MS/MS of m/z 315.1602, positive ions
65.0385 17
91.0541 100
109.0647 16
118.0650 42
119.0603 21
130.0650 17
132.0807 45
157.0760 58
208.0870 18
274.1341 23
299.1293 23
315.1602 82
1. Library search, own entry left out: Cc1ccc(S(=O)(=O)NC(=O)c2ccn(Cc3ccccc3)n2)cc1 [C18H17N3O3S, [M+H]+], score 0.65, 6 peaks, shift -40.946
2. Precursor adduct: [M+H]+
3. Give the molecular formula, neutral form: C20H18N4
4. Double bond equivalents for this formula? 14
5. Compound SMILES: Cc1ccc(-c2nnc(C)c3nn(-c4ccc(C)cc4)cc23)cc1
6. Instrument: Orbitrap ID-X
7. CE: NCE 60
